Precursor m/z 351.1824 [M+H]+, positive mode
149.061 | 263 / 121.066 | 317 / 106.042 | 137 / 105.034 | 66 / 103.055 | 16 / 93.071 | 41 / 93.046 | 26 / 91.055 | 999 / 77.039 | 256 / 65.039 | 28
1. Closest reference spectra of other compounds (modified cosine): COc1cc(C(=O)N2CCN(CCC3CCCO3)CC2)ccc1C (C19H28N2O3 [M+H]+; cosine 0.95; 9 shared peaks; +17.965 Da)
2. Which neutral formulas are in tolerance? C14H28Cl2N6 (-0.4 ppm), C20H22N4O2 (+2.4 ppm), C12H23F5N4O2 (+2.9 ppm), C13H19FN10O (+6.8 ppm), C17H28F2O3S (+6.9 ppm); 45 CHNOPSFCl formulas within 10 ppm
3. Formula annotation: C20H22N4O2
4. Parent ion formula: C20H23N4O2+
5. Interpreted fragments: 149.061 C9H9O2+, 121.066 C8H9O+, 91.055 C7H7+
6. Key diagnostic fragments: 105.034 = benzoyl, 77.039 = phenyl
7. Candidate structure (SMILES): COc1cc(C(=O)N2CCC(c3nnc4ccccn34)CC2)ccc1C
8. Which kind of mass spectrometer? Bruker timsTOF Pro 2
9. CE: 60 eV
10. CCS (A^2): 186.9
